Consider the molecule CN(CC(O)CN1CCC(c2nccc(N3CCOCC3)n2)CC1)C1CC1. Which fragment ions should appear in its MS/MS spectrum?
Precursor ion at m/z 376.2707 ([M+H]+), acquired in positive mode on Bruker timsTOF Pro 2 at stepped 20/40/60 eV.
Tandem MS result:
84.0809 15 C5H10N+
86.0966 26 C5H12N+
94.0654 3 C6H8N+
96.0806 4 C6H10N+
128.1072 10 C7H14NO+
130.1228 13 C7H16NO+
166.0981 8 C8H12N3O+
203.1059 2
204.1136 12 C11H14N3O+
218.1290 20 C12H16N3O+
230.1301 6 C13H16N3O+
232.1450 43 C13H18N3O+
261.1716 86 C14H21N4O+
291.1819 10 C15H23N4O2+
305.1974 20 C16H25N4O2+
376.2713 100 C20H34N5O2+
